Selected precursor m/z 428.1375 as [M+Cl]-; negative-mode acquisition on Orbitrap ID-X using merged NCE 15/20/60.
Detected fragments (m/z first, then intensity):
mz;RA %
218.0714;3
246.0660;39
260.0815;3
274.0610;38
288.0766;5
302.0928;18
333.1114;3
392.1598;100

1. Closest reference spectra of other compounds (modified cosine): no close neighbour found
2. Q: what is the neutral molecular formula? C22H23N3O4
3. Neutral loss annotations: ClH (hydrogen chloride) to 392.1598
4. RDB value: 13
5. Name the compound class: Benzodiazines
6. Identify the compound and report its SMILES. C#Cc1cccc(Nc2ncnc3cc(OCCOC)c(OCCOC)cc23)c1
7. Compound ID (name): Erlotinib
